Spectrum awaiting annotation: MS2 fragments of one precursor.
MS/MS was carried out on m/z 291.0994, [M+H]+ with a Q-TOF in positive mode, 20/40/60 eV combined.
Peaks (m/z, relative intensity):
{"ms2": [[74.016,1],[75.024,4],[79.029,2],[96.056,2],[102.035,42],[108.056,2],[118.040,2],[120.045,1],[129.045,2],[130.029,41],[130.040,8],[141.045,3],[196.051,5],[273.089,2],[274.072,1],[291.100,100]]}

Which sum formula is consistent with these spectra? C15H10N6O. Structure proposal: N#Cc1ccc(C(=O)Nc2cnn(-c3ncccn3)c2)cc1.
